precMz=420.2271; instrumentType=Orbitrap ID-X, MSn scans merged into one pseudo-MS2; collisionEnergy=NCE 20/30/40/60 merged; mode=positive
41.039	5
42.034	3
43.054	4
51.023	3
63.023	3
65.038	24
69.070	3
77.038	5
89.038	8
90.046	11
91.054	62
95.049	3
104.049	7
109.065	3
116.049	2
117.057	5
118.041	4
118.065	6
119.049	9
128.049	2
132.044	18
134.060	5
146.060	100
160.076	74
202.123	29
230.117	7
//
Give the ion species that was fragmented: [M+H]+. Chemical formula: C25H29N3O3. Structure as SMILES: c1cccc2c1C(=O)N(C(CC(C)C)C(=O)NCCc1c[nH]c3ccc(OC)cc13)C2. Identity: EiM08-27871.
